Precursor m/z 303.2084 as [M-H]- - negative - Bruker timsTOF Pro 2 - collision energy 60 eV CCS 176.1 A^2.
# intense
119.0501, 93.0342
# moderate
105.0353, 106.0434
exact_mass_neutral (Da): 304.2151
State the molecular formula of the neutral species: C18H28N2O2
Fragment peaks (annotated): 119.0501 C8H7O-; 106.0434 C7H6O-; 105.0353 C7H5O-; 93.0342 C6H5O-
Putative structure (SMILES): CC(CCc1ccc(O)cc1)NC(=O)N1CCCCCCC1
